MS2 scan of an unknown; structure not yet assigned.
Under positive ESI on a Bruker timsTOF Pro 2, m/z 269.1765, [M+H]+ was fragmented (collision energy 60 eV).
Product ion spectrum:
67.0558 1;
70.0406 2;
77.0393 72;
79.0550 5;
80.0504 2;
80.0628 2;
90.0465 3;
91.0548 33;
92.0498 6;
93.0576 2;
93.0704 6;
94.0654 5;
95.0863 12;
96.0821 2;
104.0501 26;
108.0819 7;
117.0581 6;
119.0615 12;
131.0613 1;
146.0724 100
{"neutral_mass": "268.1688", "precursor_ion": "C16H21N4+", "fragments": "146.0724 C8H8N3+, 108.0819 C7H10N+, 95.0863 C7H11+, 94.0654 C6H8N+, 93.0704 C7H9+, 91.0548 C7H7+, 79.0550 C6H7+, 77.0393 C6H5+", "diagnostic_ions": "77.0393 = phenyl", "formula": "C16H20N4", "rdbe": "9", "groups": "secondary amine; benzene ring", "name": "N-[(4-phenyl-4H-1,2,4-triazol-3-yl)methyl]spiro[3.3]heptan-1-amine", "smiles": "c1ccc(-n2cnnc2CNC2CCC23CCC3)cc1"}
